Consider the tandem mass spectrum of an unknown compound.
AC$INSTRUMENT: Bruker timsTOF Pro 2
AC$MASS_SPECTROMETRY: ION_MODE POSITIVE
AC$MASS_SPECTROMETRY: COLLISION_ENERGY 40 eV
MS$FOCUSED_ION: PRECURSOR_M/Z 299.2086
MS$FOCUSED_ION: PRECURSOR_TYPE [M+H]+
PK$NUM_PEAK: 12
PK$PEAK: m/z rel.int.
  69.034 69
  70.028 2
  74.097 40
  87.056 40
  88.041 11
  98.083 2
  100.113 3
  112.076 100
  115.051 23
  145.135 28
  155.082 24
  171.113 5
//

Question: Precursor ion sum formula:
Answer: C14H27N4O3+
Question: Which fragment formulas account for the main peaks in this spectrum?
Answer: 145.135 C7H17N2O+, 112.076 C6H10NO+, 87.056 C3H7N2O+, 74.097 C4H12N+, 69.034 C4H5O+
Question: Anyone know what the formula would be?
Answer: C14H26N4O3
Question: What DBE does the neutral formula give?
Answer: 4
Question: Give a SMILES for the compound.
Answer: CCC(C)NC(=O)C(C)NC(=O)NCCNC(=O)C1CC1
